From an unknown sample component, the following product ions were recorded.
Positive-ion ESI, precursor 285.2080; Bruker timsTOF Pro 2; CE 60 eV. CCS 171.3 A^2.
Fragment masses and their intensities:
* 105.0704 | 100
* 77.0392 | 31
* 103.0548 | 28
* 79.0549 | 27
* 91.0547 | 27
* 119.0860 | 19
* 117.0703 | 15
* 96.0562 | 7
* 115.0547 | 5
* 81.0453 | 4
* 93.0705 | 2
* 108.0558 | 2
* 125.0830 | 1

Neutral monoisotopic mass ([M+H]+): 285.2080 - 1.0073 = 284.2007 Da
Even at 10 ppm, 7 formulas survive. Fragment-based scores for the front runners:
C14H25FN4O -1.8 ppm, 82%
C17H24N4 +2.2 ppm, 100%
C7H22F2N10 +3.6 ppm, 61%
C14H28N4S -9.7 ppm, 82%
Fragment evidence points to C17H24N4; deviation +2.2 ppm, 8 rings plus double bonds.
Observed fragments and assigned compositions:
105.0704 C8H9+, loss of C9H16N4
103.0548 C8H7+, loss of C9H18N4
91.0547 C7H7+, loss of C10H18N4; benzyl/tropylium
79.0549 C6H7+, loss of C11H18N4
77.0392 C6H5+, loss of C11H20N4; phenyl
Pieces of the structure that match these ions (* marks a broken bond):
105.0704 *C(*)c1ccccc1C
103.0548 *C(*)c1ccccc1C
91.0547 *c1ccccc1C
79.0549 *c1ccccc1*
The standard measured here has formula C17H24N4 and structure Cc1ccccc1C(NCc1nccc(N)n1)C(C)(C)C.
A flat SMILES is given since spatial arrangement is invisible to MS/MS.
